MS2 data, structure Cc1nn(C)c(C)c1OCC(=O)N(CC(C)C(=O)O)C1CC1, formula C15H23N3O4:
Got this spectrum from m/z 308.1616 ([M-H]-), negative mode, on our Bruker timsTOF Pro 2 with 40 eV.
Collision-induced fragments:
164.118 3 C9H14N3-
149.094 2
142.088 11 C7H12NO2-
125.072 100 C6H9N2O-
110.049 45 C5H6N2O-
98.062 8 C5H8NO-
